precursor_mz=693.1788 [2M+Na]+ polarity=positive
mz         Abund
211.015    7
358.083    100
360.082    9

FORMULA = C15H17N3O4S
SMILES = O=C1OCCN1CCSc1nnc(Cc2cccc(OC)c2)o1
INSTRUMENT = Bruker timsTOF Pro 2
COLLISION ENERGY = 20/40/60 eV combined
CCS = 244.7
